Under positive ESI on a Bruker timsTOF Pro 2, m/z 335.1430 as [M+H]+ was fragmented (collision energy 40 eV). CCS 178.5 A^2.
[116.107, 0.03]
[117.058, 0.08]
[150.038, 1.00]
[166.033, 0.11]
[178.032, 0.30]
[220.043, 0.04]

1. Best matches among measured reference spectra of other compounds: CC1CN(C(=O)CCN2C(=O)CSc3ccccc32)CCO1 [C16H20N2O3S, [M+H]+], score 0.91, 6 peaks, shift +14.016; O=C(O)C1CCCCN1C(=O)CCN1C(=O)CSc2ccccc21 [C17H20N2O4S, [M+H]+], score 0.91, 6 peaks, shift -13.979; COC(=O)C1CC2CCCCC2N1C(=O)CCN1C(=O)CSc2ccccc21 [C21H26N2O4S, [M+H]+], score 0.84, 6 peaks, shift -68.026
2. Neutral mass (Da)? 334.1351
3. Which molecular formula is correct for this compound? C17H22N2O3S
4. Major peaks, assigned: 220.043 C11H10NO2S+, 178.032 C9H8NOS+, 166.033 C8H8NOS+, 150.038 C8H8NS+, 117.058 C8H7N+, 116.107 C6H14NO+
5. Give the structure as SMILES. N1(C(=O)CCN2C(=O)CSc3ccccc32)CCOC(CC)C1
